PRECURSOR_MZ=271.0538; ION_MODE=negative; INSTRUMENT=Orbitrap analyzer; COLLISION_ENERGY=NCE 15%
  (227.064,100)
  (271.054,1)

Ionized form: [M-H]-. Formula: C14H12N2O2S. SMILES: c1ccn(-c2c(C(=O)O)sc3nc(C)cc(C)c23)c1.
